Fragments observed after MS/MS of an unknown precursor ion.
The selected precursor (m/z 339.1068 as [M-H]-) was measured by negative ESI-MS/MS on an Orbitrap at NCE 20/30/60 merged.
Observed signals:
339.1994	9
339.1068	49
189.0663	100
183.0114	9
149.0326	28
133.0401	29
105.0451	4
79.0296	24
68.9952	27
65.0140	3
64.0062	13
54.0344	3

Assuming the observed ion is [M-H]-, M is 339.1068 + 1.0073 = 340.1141 Da.
formula_candidates=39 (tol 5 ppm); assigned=C15H15F3N4O2; error=-1.9 ppm; rdbe=9
Fragment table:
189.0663 C10H9N2O2-, loss of C5H5F3N2
149.0326 C5H4F3N2-, loss of C10H10N2O2
133.0401 C7H5N2O-, loss of C8H9F3N2O
105.0451 C6H5N2-, loss of C9H9F3N2O2
79.0296 C4H3N2-, loss of C11H11F3N2O2
68.9952 CF3-, loss of C14H14N4O2
Pieces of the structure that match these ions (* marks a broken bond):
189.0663 *C(=O)Nc1ccc(NC(=O)CC)cc1
149.0326 *c1cc(C(F)(F)F)nn1C
105.0451 *Nc1ccc(N*)cc1
79.0296 *c1cc(*)n(C)n1
Note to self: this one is CCC(=O)Nc1ccc(NC(=O)c2cc(C(F)(F)F)nn2C)cc1, C15H15F3N4O2.
